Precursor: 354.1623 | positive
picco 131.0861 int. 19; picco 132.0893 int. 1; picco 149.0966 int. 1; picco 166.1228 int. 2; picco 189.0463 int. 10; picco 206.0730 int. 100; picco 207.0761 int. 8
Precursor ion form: [M+H]+. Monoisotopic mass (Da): 353.1540. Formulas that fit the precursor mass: C14H25ClF5NO (+1.5 ppm), C20H20FN3O2 (+3.0 ppm), C17H24ClF4N (+4.8 ppm), C11H23F4N3O5 (-6.7 ppm), C13H25FN3O5P (+9.7 ppm); 54 CHNOPSFCl formulas within 10 ppm. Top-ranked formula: C20H20FN3O2. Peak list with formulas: 206.0730 C10H9FN3O+, 189.0463 C10H6FN2O+, 131.0861 C10H11+. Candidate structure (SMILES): O=C(NC(CCCO)c1ccccc1)c1c[nH]nc1-c1ccccc1F. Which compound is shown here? 3-(2-fluorophenyl)-N-(4-hydroxy-1-phenylbutyl)-1H-pyrazole-4-carboxamide. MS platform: Bruker timsTOF Pro 2. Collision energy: 20 eV. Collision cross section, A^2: 178.6.
